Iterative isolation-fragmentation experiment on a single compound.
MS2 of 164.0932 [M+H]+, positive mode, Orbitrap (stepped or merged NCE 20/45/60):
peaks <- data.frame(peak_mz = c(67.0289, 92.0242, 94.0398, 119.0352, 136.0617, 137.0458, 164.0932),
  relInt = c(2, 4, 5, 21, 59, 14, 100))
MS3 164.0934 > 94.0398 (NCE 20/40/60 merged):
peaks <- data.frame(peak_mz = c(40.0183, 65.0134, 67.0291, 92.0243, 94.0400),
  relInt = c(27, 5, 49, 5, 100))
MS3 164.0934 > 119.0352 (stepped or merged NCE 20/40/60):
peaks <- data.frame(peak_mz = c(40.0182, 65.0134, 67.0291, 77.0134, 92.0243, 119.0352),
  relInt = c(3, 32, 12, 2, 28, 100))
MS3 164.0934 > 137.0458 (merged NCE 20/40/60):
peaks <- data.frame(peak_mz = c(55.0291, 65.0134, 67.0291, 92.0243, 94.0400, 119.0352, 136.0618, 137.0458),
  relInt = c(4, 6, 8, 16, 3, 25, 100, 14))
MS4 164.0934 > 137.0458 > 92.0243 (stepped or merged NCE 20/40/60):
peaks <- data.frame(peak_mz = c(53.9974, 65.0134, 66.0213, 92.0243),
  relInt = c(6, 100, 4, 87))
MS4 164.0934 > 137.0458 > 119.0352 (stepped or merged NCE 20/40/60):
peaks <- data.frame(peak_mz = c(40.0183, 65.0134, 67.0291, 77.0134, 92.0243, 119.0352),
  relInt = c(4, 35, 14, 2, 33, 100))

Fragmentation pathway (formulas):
C7H10N5+ -(C2H7N)-> C5H3N4+
formula	C7H9N5
smiles	CCn1cnc2c(N)ncnc21
name	9-Ethyladenine
